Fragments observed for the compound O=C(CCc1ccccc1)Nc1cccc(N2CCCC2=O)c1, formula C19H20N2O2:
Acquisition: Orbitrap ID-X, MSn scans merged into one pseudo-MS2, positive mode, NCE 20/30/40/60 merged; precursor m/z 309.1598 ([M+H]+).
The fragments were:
strong (>30%): 121.076 [C7H9N2+] 177.102 [C10H13N2O+] 291.149 [C19H19N2O+]
medium (5-30%): 41.039 [C3H5+] 65.038 69.033 [C4H5O+] 92.049 [C6H6N+] 93.057 [C6H7N+] 105.070 [C8H9+] 115.054 [C9H7+] 184.076 [C12H10NO+] 309.160 [C19H21N2O2+]
